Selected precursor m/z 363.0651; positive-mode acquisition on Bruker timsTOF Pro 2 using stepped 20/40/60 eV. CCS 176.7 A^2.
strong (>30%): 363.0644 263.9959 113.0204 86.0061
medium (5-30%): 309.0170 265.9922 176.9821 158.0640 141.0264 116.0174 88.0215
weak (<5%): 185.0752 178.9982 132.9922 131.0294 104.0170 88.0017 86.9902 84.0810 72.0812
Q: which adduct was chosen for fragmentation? [M+H]+
What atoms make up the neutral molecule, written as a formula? C14H16F2N2O3S2
What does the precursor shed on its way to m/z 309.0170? C4H6
Resolved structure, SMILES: Fc1cc(F)cc(S(=O)(=O)N2CSCC2C(=O)NCC2CC2)c1
